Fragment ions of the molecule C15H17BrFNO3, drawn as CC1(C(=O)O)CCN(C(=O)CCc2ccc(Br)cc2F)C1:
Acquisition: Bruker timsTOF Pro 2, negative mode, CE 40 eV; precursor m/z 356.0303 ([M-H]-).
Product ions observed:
{"x": [78.918, 128.072, 143.038, 144.045, 172.941, 223.972, 292.036],
 "h": [628, 999, 48, 101, 25, 450, 24]}
